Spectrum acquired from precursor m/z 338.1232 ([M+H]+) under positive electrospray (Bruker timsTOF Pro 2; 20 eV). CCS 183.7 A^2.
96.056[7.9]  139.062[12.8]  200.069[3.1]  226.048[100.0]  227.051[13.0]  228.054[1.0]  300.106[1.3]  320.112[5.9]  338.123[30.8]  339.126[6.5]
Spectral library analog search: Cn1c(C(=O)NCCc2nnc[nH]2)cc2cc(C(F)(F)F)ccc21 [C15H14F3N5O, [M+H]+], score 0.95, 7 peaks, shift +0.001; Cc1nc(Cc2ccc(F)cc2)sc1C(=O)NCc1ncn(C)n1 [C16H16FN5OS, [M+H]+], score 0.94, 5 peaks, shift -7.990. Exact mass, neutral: 337.1150. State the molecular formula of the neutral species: C15H14F3N5O. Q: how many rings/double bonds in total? 10. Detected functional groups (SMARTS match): amide, benzene ring, indole, trifluoromethyl. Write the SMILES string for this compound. Cc1nc(CNC(=O)c2cc3cc(C(F)(F)F)ccc3n2C)n[nH]1.
